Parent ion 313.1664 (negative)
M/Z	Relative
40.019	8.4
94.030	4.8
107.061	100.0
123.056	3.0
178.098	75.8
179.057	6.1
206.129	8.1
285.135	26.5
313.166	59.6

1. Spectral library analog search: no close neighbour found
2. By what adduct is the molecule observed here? [M-H]-
3. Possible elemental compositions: C9H26N6O4S (+0.2 ppm), C17H30OS2 (-0.4 ppm), C17H22N4O2 (-1.9 ppm), C10H22N10S (-4.1 ppm); 15 CHNOPSFCl formulas within 5 ppm
4. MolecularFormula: C17H22N4O2
5. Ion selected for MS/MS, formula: C17H21N4O2-
6. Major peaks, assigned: 285.135 C15H17N4O2-; 178.098 C9H12N3O-; 107.061 C6H7N2-
7. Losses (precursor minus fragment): C2H4 (ethylene) to 285.135
8. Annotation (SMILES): CCOc1ncccc1CNC(=O)C1CCc2nc(C)[nH]c2C1
9. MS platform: Orbitrap ID-X, MSn scans merged into one pseudo-MS2
10. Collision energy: merged NCE 20/30/40/45/60
